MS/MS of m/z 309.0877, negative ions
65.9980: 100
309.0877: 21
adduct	[M-H]-
candidate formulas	C17H14N2O4 (-1.2 ppm), C13H18F3O3P (+1.3 ppm), C9H16ClFN6O3 (-2.2 ppm), C18H15FN2S (+3.2 ppm); 29 CHNOPSFCl formulas within 5 ppm
formula	C17H14N2O4
fragments	65.9980 C3NO-
smiles	COc1cc(C(=O)Nc2ccc(Oc3ccccc3)cc2)on1
instrument	Orbitrap ID-X
collision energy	merged NCE 20/30/60
